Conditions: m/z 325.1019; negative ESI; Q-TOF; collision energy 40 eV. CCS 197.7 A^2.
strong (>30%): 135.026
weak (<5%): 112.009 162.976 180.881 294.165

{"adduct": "[M-H]-", "candidate_formulas": "C18H18N2O2S (+0.9 ppm), C13H21F2O5P (-0.9 ppm), C10H17ClF2N6O2 (+6.8 ppm), C10H16F6N2O3 (+8.2 ppm), C15H22N2O2S2 (-9.5 ppm); 63 CHNOPSFCl formulas within 10 ppm", "formula": "C18H18N2O2S", "rdbe": "11", "groups": "amide; thioether; benzene ring", "smiles": "CCC(=O)Nc1ccc(NC(=O)C2CSc3ccccc32)cc1"}
